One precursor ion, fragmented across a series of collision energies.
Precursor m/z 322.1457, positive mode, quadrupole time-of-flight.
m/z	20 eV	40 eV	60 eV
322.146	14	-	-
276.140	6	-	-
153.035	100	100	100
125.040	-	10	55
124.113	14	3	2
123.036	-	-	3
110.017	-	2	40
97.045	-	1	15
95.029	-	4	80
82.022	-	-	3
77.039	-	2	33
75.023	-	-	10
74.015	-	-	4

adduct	[M+H]+
fragments	153.035 C8H6FO2+, 125.040 C7H6FO+, 124.113 C8H14N+, 110.017 C6H3FO+, 97.045 C6H6F+, 95.029 C6H4F+, 77.039 C6H5+
formula	C17H20FNO4
smiles	C1(C(=O)O)CC2CCCCC2N1C(=O)c1ccc(OC)c(F)c1
